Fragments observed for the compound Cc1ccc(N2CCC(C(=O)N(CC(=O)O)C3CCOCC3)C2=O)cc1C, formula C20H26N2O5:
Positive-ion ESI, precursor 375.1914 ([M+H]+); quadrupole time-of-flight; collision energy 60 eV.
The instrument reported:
105.0705[39]  131.0730[24]  132.0813[41]  144.0817[24]  145.0892[34]  146.0608[61]  146.0962[20]  160.0763[16]  160.1128[39]  188.1078[88]  216.1030[100]
Collision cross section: 193.5
